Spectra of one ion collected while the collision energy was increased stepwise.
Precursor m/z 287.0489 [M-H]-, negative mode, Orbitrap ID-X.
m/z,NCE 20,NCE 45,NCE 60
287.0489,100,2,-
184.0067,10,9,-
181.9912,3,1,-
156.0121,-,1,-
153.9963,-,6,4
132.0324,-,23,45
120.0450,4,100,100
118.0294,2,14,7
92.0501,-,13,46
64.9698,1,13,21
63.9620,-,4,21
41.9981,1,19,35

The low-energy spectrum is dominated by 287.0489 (C14H11N2O3S-), the high-energy spectrum by 120.0450 (C7H6NO-).
{"fragments": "184.0067 C7H6NO3S-; 132.0324 C7H4N2O-; 120.0450 C7H6NO-; 118.0294 C7H4NO-; 92.0501 C6H6N-; 64.9698 HO2S-; 63.9620 O2S-; 41.9981 CNO-", "formula": "C14H12N2O3S", "name": "2-benzyl-2H-1,2,4-benzothiadiazin-3(4H)-one 1,1-dioxide", "smiles": "c1cccc2c1S(=O)(=O)N(Cc1ccccc1)C(=O)N2"}
